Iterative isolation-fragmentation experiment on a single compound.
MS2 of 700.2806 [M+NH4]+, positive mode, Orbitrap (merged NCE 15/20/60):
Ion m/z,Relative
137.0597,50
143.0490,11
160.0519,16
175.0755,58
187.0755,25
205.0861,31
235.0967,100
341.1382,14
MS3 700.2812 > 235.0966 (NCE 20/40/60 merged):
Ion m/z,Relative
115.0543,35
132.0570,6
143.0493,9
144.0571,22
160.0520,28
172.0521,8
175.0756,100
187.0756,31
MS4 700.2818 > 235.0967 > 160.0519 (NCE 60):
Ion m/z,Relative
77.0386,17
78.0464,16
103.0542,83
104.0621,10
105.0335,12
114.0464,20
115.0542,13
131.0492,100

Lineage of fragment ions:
C32H46NO16+ -(C19H31NO12)-> C13H15O4+ -(C3H7O2)-> C10H8O2+
Formula	C32H42O16
Np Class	Shikimates and Phenylpropanoids / Lignans / Furofuranoid lignans
Smiles	COc1cc(C2OCC3C(c4ccc(OC5OC(CO)C(O)C(O)C5O)c(OC)c4)OCC23)ccc1OC1OC(CO)C(O)C(O)C1O
Name	Pinoresinol diglucoside
